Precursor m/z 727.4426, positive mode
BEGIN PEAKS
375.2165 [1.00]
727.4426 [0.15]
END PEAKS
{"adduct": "[2M+Na]+", "neutral_mass": "352.2263", "formula": "C21H28N4O", "fragments": "375.2165 C21H28N4NaO+", "instrument": "Bruker timsTOF Pro 2", "collision_energy": "20 eV", "ccs": "276.8"}
